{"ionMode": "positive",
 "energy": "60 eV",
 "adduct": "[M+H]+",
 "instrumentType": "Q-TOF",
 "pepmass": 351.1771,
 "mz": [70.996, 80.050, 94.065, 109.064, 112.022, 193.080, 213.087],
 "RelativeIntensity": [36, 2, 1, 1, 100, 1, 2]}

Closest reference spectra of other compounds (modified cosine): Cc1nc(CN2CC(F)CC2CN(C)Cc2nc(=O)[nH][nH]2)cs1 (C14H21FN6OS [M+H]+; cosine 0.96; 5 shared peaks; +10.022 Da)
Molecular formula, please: C16H23FN6S
Main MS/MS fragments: 112.022 C5H6NS+
Elucidated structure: Cc1nc(CN2CC(F)CC2CN(C)Cc2nccc(N)n2)cs1
